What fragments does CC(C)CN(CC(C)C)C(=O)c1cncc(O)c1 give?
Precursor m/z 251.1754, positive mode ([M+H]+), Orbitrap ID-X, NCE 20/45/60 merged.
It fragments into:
strong (>30%): 124.0389 251.1754
medium (5-30%): 57.0696 68.0491 72.0804 95.0362 96.0440 128.1430
weak (<5%): 55.0540 139.0498 195.1126
